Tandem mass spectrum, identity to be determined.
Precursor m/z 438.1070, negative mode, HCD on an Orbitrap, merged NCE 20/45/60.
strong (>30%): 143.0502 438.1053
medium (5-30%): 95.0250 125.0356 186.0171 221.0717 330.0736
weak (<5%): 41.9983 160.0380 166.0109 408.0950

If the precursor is [M-H]-, then M = 438.1070 + 1.0073 = 439.1143 Da.
126 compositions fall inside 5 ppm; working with C23H16F3N3O3 (-0.2 ppm; RDBE 16).
Here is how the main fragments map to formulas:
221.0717 C14H9N2O-, loss of C9H6F3NO2
186.0171 C8H3F3NO-, loss of C15H12N2O2
160.0380 C7H5F3N-, loss of C16H10N2O3
143.0502 C10H7O-, loss of C13H8F3N3O2
125.0356 C5H5N2O2-, loss of C18H10F3NO
95.0250 C4H3N2O-, loss of C19H12F3NO2
Proposed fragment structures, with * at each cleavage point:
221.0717 *c1cc(Oc2ccc3c(*)cccc3c2)ncn1
186.0171 *C(=O)Nc1cccc(C(F)(F)F)c1
160.0380 *Nc1cccc(C(F)(F)F)c1
143.0502 *Oc1ccc2c(*)cccc2c1
It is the C23H16F3N3O3 compound drawn as O=C(Nc1cccc(C(F)(F)F)c1)c1cccc2cc(Oc3cc(CO)ncn3)ccc12.
